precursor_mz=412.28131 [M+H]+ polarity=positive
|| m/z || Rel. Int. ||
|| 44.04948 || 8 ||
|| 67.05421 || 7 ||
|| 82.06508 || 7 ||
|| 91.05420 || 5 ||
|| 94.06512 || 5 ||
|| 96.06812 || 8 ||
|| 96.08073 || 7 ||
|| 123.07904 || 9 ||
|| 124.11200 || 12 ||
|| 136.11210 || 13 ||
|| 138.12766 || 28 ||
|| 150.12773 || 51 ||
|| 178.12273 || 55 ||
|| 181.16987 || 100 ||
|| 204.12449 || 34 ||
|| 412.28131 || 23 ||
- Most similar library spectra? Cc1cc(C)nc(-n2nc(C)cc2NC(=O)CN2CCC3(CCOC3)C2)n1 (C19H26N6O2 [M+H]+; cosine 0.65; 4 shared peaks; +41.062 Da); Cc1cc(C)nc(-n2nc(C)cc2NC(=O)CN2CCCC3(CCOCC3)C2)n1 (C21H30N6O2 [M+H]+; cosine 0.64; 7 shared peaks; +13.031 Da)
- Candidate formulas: C18H38FN3O6 (-1.0 ppm), C22H33N7O (-1.5 ppm), C24H36F3NO (-2.1 ppm), C19H42FN3OS2 (-3.2 ppm); 19 CHNOPSFCl formulas within 5 ppm
- Proposed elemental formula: C22H33N7O
- For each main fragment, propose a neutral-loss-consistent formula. 204.12449 C10H14N5+, 181.16987 C11H21N2+, 178.12273 C11H16NO+, 150.12773 C10H16N+, 138.12766 C9H16N+, 136.11210 C9H14N+, 124.11200 C8H14N+, 44.04948 C2H6N+
- Annotation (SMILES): Cc1cc(C)nc(-n2nc(C)cc2NC(=O)CN2CCCC3(CCN(C)CC3)C2)n1
- Instrument: Orbitrap ID-X, MSn scans merged into one pseudo-MS2
- CE: merged NCE 20/40/45/60
